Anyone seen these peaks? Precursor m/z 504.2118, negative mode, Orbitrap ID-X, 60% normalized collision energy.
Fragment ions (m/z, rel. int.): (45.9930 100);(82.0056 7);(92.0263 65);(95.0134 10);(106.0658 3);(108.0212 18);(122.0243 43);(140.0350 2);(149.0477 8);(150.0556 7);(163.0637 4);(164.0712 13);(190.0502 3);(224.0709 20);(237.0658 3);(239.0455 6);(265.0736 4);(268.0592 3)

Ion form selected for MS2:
[M-H]-
From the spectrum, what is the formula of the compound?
C28H31N3O6
Which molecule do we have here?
Benidipine
Structural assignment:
COC(=O)C1=C(C)NC(C)=C(C(=O)OC2CCCN(Cc3ccccc3)C2)C1c1cccc([N+](=O)[O-])c1
